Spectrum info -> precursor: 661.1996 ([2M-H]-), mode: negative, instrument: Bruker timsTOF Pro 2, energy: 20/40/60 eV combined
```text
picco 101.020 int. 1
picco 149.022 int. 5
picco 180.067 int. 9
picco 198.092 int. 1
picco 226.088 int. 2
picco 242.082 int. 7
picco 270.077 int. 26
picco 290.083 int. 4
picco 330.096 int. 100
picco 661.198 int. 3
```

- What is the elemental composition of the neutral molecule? C15H16F3NO4
- Predicted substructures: carboxylic acid; amide; furan; trifluoromethyl
- SMILES: Cc1occ(C(F)(F)F)c1C(=O)NC1CC2CC(C(=O)O)CC21
